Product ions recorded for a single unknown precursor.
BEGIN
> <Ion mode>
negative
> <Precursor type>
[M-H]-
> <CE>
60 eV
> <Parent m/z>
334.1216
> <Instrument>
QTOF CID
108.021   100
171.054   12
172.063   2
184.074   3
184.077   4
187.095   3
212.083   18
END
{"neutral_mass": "335.1304", "precursor_ion": "C16H20N3O3S-", "fragments": "212.083 C12H10N3O-, 171.054 C10H7N2O-, 108.021 C4H2N3O-", "formula": "C16H21N3O3S", "rdbe": "8", "groups": "amide, benzene ring, pyrazole", "smiles": "CC(C)c1ccc(C(=O)Nc2ccn(CCS(C)(=O)=O)n2)cc1", "name": "N-[1-(2-methanesulfonylethyl)-1H-pyrazol-3-yl]-4-(propan-2-yl)benzamide"}
